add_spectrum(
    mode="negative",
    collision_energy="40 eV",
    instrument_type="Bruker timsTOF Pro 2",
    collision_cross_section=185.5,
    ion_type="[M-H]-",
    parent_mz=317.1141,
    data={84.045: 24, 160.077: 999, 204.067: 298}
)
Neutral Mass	318.1216
Candidate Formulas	C16H18N2O5 (-0.6 ppm), C12H25F2O3PS (-5.1 ppm), C14H23O6P (-5.8 ppm); 56 CHNOPSFCl formulas within 10 ppm
Formula	C16H18N2O5
Fragments	204.067 C11H10NO3-, 160.077 C10H10NO-
Rdbe	9
Smiles	O=C(O)C1COCCN1C(=O)c1cccc(N2CCCC2=O)c1
